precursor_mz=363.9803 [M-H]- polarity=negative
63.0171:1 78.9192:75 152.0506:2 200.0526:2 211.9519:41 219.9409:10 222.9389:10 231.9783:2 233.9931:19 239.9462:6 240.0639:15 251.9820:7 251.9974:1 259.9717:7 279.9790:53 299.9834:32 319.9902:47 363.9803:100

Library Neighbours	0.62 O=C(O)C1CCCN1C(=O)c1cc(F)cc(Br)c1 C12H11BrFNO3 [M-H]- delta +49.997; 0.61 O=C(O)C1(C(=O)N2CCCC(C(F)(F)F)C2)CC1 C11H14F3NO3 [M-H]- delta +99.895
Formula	C13H11BrF3NO3
Diagnostic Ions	78.9192 = bromide
Smiles	C1CC1(C(=O)O)C(=O)NCc1ccc(Br)cc1C(F)(F)F
Instrument	Bruker timsTOF Pro 2
Collision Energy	stepped 20/40/60 eV
Ccs	172.4
